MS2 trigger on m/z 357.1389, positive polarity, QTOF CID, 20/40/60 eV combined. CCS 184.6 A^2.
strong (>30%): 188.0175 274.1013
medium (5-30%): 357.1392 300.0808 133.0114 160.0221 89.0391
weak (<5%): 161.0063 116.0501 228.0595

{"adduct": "[M+H]+", "formula": "C18H20N4O2S", "smiles": "O=C(NC1CC1)NC1CCN(C(=O)c2ncsc2-c2ccccc2)C1", "name": "3-cyclopropyl-1-[1-(5-phenyl-1,3-thiazole-4-carbonyl)pyrrolidin-3-yl]urea"}
